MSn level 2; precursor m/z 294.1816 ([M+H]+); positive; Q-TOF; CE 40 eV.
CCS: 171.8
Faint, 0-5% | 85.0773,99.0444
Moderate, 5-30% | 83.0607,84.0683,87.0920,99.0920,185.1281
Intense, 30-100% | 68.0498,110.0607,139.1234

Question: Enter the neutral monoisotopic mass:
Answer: 293.1739
Question: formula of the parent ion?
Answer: C15H24N3O3+
Question: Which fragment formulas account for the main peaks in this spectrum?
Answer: 139.1234 C8H15N2+; 110.0607 C6H8NO+; 68.0498 C4H6N+
Question: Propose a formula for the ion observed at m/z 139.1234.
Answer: C8H15N2+
Question: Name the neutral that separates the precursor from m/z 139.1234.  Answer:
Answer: C7H9NO3
Question: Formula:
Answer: C15H23N3O3
Question: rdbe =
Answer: 6
Question: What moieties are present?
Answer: carboxylic acid, tertiary amine, piperazine
Question: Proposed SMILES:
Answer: Cc1noc(C)c1CN1CCN(C(C(=O)O)C2CC2)CC1
